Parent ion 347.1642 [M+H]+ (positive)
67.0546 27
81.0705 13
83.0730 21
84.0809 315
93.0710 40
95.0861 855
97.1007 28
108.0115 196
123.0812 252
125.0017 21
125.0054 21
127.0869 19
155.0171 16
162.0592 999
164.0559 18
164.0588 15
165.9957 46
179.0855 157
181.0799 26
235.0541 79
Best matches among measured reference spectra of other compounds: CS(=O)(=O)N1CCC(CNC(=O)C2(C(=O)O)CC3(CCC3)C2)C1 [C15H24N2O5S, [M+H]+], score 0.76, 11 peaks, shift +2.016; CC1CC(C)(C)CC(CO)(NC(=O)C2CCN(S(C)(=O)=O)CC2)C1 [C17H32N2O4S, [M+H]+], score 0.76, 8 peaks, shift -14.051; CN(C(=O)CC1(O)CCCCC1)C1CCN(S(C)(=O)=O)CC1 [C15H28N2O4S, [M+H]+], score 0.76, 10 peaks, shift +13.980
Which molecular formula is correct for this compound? C15H26N2O5S
What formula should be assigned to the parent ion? C15H27N2O5S+
What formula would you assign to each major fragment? 162.0592 C6H12NO2S+, 95.0861 C7H11+, 84.0809 C5H10N+
Anyone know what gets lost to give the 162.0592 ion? C9H15NO3
Assigned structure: CS(=O)(=O)N1CCC(NC(=O)C2(C(=O)O)CCCCCC2)CC1
Known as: 1-[(1-methanesulfonylpiperidin-4-yl)carbamoyl]cycloheptane-1-carboxylic acid
MS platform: Bruker timsTOF Pro 2
Collision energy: 40 eV
CCS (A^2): 174.3
